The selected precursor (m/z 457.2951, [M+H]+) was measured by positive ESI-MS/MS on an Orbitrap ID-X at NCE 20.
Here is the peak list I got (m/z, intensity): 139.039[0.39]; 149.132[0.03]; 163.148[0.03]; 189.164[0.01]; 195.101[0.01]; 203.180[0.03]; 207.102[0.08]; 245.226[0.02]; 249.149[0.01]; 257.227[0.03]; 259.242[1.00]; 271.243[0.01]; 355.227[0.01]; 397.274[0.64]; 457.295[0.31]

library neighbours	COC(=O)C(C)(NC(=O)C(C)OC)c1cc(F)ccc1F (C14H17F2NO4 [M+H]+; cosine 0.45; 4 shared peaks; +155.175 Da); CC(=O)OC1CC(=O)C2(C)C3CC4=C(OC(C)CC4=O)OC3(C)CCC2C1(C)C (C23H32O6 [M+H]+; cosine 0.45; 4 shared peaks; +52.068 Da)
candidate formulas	C28H40O5 (+0.5 ppm), C29H36N4O (-2.4 ppm), C17H42ClN8O2P (+4.7 ppm); 40 CHNOPSFCl formulas within 5 ppm
formula	C28H40O5
fragments	397.274 C26H37O3+, 259.242 C19H31+, 207.102 C12H15O3+, 139.039 C7H7O3+
class	Organoheterocyclic compounds > Naphthopyrans
smiles	CC(=O)OC1CCC2(C)C(CCC3(C)C4Cc5c(oc(C)cc5=O)OC4(C)CCC32)C1(C)C
name	Chevalone C
reported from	Aspergillus chevalieri
